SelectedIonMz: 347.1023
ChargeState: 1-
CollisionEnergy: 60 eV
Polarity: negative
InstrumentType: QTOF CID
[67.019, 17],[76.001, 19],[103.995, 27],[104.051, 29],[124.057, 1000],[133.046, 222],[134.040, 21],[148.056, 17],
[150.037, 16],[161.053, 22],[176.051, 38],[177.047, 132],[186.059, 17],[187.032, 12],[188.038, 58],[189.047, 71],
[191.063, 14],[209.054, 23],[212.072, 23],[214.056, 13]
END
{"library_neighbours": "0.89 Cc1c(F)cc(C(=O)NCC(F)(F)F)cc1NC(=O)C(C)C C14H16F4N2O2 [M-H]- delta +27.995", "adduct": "[M-H]-", "formula": "C15H16F4N2O3", "groups": "amide, benzene ring, trifluoromethyl, aryl fluoride", "smiles": "Cc1c(F)cc(C(=O)NCC(F)(F)F)cc1NC(=O)C1CCCO1", "name": "N-{3-fluoro-2-methyl-5-[(2,2,2-trifluoroethyl)carbamoyl]phenyl}oxolane-2-carboxamide"}
